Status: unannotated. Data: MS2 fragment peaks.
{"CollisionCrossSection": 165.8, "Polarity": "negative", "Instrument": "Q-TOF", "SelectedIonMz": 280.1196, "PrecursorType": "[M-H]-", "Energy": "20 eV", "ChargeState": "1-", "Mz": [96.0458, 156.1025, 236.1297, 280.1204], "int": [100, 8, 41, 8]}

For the [M-H]- case the neutral comes to 280.1196 + 1.0073 = 281.1269 Da.
The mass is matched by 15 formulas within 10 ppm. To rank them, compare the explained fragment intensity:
C14H19NO5 +2.0 ppm, 100%
C11H20FNO6 -2.1 ppm, 100%
C9H20ClN5O3 +5.0 ppm, 100%
Rather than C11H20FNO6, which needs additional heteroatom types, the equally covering C14H19NO5 is selected (+2.0 ppm, RDBE 6).
Annotated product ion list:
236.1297 C13H18NO3-, loss of carbon dioxide (CO2)
156.1025 C8H14NO2-, loss of C6H4O3
96.0458 C5H6NO-, loss of C9H12O4
Explained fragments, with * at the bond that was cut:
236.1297 *c1ccc(CNC(=O)CCC2CCC(C)O2)o1
156.1025 *NC(=O)CCC1CCC(C)O1
96.0458 *NCc1ccc(*)o1
Result: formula C14H19NO5, SMILES CC1CCC(CCC(=O)NCc2ccc(C(=O)O)o2)O1
